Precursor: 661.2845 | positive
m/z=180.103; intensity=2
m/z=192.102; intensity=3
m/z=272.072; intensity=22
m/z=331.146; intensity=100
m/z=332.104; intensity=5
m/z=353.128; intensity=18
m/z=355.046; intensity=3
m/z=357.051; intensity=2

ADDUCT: [2M+H]+
FORMULA: C18H19FN2O3
FRAGMENTS: 331.146 C18H20FN2O3+; 272.072 C15H11FNO3+
GROUPS: amide, benzene ring, aryl fluoride
NAME: N-ethyl-3-{[(3-fluorophenyl)carbamoyl]methoxy}-N-methylbenzamide
SMILES: CCN(C)C(=O)c1cccc(OCC(=O)Nc2cccc(F)c2)c1
INSTRUMENT: Bruker timsTOF Pro 2
COLLISION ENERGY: 40 eV
CCS: 237.9
